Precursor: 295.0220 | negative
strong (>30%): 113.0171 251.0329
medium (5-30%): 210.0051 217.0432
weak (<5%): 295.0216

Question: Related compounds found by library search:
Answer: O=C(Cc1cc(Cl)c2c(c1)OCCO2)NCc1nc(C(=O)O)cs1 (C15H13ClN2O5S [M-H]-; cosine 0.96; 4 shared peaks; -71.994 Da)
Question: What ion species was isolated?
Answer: [M-H]-
Question: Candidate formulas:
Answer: C12H12N2O3S2 (+1.2 ppm), C8H15ClF2O5S (-1.4 ppm), C10H3F3N6O2 (+7.8 ppm); 74 CHNOPSFCl formulas within 10 ppm
Question: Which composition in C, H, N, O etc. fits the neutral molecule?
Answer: C12H12N2O3S2
Question: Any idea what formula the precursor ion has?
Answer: C12H11N2O3S2-
Question: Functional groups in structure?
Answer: carboxylic acid, amide, thiophene, thiazole
Question: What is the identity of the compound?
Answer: 2-{[2-(thiophen-2-yl)propanamido]methyl}-1,3-thiazole-4-carboxylic acid
Question: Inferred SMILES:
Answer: CC(C(=O)NCc1nc(C(=O)O)cs1)c1cccs1
Question: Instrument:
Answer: Bruker timsTOF Pro 2
Question: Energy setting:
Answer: 20 eV
Question: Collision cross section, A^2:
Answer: 167.6
